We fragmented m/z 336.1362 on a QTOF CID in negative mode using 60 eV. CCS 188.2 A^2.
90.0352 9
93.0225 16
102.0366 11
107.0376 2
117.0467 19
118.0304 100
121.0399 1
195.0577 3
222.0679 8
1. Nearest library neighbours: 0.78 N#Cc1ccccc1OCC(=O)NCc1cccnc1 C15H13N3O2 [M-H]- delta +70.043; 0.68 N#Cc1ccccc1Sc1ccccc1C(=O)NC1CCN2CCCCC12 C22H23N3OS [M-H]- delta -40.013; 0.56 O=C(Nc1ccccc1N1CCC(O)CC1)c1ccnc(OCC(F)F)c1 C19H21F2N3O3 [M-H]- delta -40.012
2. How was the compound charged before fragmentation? [M-H]-
3. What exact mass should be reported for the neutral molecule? 337.1426
4. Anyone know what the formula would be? C19H19N3O3
5. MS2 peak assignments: 118.0304 C7H4NO-; 117.0467 C7H5N2-; 102.0366 C7H4N-; 93.0225 C5H3NO-; 90.0352 C6H4N-
6. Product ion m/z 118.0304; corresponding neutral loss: C12H14N2O2
7. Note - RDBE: 12
8. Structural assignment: N#Cc1ccc(OCC(=O)NCc2ccnc(OCC3CC3)c2)cc1
